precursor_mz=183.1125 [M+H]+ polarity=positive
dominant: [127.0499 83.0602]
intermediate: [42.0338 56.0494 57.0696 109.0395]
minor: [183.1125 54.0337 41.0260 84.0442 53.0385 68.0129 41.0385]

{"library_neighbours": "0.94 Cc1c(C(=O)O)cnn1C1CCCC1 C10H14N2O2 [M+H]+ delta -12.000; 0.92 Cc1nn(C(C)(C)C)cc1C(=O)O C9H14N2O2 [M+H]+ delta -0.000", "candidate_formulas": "C9H14N2O2 (-1.7 ppm), C4H15ClN6 (+3.0 ppm)", "formula": "C9H14N2O2", "fragments": "127.0499 C5H7N2O2+, 109.0395 C5H5N2O+, 83.0602 C4H7N2+, 57.0696 C4H9+", "neutral_losses": "C4H8 (butene) to 127.0499", "smiles": "n1cc(C(=O)O)c(C)n1C(C)(C)C", "instrument": "Orbitrap ID-X, MSn scans merged into one pseudo-MS2", "collision_energy": "stepped or merged NCE 15/20/40/60"}
